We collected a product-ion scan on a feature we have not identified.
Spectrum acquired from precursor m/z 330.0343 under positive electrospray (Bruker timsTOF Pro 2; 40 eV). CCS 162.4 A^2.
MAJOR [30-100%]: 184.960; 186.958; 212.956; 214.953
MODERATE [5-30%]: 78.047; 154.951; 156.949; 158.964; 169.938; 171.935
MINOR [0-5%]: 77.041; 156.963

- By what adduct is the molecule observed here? [M+H]+
- Formula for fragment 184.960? C7H6BrO+
- Fragment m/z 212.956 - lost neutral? C5H11NO2
- Fingerprint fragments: 77.041 = phenyl
- Chemical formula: C13H16BrNO4
- Functional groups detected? carboxylic acid, amide, methoxy, benzene ring, aryl bromide
- What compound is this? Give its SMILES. COc1ccc(Br)c(C(=O)NC(C(=O)O)C(C)C)c1
- Compound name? 2-[(2-bromo-5-methoxyphenyl)formamido]-3-methylbutanoic acid
